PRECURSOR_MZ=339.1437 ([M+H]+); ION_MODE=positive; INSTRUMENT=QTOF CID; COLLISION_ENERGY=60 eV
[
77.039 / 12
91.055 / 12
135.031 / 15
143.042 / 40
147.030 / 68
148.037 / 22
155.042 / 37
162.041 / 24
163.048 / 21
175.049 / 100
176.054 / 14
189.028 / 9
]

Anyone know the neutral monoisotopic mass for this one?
338.1354
Which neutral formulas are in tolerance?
C13H19ClN8O (-1.8 ppm), C14H22F3N2O2P (-2.0 ppm), C16H17F3N4O (+2.9 ppm), C9H20FN8O3P (-4.7 ppm); 56 CHNOPSFCl formulas within 10 ppm
Formula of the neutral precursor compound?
C16H17F3N4O
Key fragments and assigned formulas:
175.049 C7H6F3N2+, 163.048 C6H6F3N2+, 162.041 C6H5F3N2+, 91.055 C7H7+
Detected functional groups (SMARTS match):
pyridine, pyrrolidine, trifluoromethyl
Write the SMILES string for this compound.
N1(c2ccncc2C(F)(F)F)CC2CCCC2(c2nnc(C)o2)C1
Can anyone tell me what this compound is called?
4-[(3aR,6aR)-3a-(5-methyl-1,3,4-oxadiazol-2-yl)-octahydrocyclopenta[c]pyrrol-2-yl]-3-(trifluoromethyl)pyridine
